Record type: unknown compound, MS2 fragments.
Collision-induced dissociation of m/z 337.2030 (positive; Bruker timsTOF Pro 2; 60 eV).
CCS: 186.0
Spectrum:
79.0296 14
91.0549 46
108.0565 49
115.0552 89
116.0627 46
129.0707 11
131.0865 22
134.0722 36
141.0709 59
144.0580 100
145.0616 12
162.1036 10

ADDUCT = [M+H]+
FORMULA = C20H24N4O
SMILES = Cc1ccccc1C1CC1C(=O)NC1CCN(c2ncccn2)CC1
